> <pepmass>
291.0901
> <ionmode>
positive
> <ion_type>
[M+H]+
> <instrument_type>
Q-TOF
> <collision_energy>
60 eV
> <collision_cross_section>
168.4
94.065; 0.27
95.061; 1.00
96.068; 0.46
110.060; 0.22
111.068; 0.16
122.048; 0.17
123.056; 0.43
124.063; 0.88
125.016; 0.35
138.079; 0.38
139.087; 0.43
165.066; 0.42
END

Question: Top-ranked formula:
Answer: C15H15ClN2O2
Question: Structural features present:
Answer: amide, benzene ring, pyridine, aryl chloride
Question: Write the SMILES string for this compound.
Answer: Cc1cc(=O)n(C)cc1NC(=O)Cc1cccc(Cl)c1
Question: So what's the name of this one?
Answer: 2-(3-chlorophenyl)-N-(1,4-dimethyl-6-oxo-1,6-dihydropyridin-3-yl)acetamide
